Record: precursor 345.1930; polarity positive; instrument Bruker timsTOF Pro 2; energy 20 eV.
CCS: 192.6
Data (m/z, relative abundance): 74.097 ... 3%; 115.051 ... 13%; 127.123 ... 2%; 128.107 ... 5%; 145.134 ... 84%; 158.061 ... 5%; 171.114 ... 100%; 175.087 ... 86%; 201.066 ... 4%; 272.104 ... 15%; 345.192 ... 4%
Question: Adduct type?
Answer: [M+H]+
Question: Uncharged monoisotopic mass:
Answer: 344.1848
Question: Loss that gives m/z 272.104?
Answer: C4H11N
Question: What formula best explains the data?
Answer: C18H24N4O3
Question: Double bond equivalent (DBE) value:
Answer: 9
Question: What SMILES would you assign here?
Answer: CCC(C)NC(=O)CCNC(=O)NCc1cc(-c2ccccc2)no1
